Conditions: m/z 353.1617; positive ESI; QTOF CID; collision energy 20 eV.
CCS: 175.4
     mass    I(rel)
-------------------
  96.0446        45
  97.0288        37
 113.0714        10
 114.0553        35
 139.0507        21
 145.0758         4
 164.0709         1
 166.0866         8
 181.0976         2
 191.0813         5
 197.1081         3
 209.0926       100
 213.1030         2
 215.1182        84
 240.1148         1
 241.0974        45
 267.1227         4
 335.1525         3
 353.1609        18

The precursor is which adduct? [M+H]+. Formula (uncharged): C19H20N4O3. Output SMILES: Cc1ocnc1CNC(=O)C1CCOC1c1cnn(-c2ccccc2)c1.
